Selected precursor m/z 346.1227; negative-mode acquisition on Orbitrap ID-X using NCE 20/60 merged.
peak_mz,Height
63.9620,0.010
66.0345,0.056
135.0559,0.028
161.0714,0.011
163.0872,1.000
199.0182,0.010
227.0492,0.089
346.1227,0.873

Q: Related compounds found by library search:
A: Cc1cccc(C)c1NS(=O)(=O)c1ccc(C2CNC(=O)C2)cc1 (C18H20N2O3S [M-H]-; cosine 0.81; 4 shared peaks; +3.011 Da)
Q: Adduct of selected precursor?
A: [M-H]-
Q: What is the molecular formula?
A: C17H21N3O3S
Q: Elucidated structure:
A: CCc1ccccc1NS(=O)(=O)c1cc2n(c1)CCN(CC)C2=O
Q: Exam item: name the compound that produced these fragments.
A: 2-ETHYL-N-(2-ETHYLPHENYL)-1-OXO-1H,2H,3H,4H-PYRROLO[1,2-A]PYRAZINE-7-SULFONAMIDE
